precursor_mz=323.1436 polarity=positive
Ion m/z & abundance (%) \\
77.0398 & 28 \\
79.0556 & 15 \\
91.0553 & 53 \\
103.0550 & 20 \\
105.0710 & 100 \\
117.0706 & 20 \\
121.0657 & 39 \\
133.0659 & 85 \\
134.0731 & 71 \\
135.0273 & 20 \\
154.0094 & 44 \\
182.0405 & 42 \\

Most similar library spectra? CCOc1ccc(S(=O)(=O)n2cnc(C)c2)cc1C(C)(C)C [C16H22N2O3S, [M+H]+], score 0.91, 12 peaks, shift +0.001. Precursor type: [M+H]+. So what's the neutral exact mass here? 322.1351. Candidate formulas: C24H18O (+1.7 ppm), C16H22N2O3S (+3.8 ppm), C14H24FO5P (+5.5 ppm), C17H15FN6 (+6.5 ppm), C9H16F6N6 (+7.0 ppm); 45 CHNOPSFCl formulas within 10 ppm. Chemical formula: C16H22N2O3S. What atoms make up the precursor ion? C16H23N2O3S+. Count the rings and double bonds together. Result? 7. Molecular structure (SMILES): CCOc1ccc(S(=O)(=O)n2ccc(C)n2)cc1C(C)(C)C. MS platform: Bruker timsTOF Pro 2. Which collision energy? 60 eV. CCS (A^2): 175.5.
